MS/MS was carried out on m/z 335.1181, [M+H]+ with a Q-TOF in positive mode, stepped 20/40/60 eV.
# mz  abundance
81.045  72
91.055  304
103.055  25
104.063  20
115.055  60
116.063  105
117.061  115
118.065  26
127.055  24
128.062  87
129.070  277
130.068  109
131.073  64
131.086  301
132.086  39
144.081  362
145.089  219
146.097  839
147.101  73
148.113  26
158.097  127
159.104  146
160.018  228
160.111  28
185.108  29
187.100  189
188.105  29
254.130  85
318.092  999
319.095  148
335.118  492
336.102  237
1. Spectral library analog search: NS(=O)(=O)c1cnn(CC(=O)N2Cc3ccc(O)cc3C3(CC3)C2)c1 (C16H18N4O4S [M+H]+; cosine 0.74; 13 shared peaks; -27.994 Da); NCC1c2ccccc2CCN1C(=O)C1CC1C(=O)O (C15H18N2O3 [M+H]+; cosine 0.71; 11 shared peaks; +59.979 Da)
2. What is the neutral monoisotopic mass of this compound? 334.1100
3. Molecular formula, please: C15H18N4O3S
4. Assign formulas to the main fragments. 318.092 C15H16N3O3S+; 159.104 C11H13N+; 146.097 C10H12N+; 145.089 C10H11N+; 144.081 C10H10N+; 131.086 C10H11+; 129.070 C10H9+; 91.055 C7H7+
5. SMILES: C1c2ccccc2CC(C)N1C(=O)Cn1cc(S(N)(=O)=O)cn1
6. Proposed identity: 1-[2-(3-methyl-1,2,3,4-tetrahydroisoquinolin-2-yl)-2-oxoethyl]-1H-pyrazole-4-sulfonamide
